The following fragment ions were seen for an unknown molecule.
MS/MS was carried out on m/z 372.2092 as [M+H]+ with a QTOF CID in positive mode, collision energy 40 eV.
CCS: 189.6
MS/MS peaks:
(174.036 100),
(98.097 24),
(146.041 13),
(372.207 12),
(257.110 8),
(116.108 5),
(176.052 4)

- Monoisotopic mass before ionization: 371.2009
- Product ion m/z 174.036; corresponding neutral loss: C11H22N2O
- What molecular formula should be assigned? C21H26FN3O2
- Compute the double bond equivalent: 10
- Which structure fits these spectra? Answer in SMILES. O=C(c1cnc2ccc(F)cc2c1)N1CCC(OCCN2CCCC2)CC1
